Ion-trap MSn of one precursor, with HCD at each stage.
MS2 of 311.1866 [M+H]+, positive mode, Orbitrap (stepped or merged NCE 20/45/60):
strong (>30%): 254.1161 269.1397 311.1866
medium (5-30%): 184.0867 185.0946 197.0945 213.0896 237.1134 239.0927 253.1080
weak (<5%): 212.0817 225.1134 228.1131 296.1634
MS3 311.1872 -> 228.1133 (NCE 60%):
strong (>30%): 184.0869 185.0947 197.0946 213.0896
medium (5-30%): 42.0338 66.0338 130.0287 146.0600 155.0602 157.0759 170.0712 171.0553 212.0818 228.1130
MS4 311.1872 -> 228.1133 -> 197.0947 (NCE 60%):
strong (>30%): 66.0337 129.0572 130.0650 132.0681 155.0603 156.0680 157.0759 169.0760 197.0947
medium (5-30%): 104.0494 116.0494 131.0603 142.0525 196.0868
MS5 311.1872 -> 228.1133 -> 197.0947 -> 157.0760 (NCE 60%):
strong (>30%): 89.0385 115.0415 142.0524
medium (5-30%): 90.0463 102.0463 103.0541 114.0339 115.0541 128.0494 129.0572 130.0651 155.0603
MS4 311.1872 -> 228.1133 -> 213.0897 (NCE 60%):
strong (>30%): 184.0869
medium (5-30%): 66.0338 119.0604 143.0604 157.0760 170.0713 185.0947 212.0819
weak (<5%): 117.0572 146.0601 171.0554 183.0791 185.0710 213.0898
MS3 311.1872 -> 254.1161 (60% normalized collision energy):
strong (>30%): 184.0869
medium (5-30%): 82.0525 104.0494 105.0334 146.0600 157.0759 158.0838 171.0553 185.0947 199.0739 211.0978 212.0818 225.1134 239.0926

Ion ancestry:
C18H23N4O+ -(C4H9)-> C14H14N4O+
{"formula": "C18H22N4O", "smiles": "COc1ccccc1-c1c(C)nn2c(NC(C)C)cc(C)nc12"}
